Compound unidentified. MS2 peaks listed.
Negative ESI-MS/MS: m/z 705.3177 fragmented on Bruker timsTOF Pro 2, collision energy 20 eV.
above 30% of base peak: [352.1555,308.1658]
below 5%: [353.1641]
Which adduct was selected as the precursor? [2M-H]-
Empirical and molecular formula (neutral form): C21H23NO4
SMILES: COc1cccc(CC(=O)N2CCC(C(=O)O)(c3ccccc3)CC2)c1
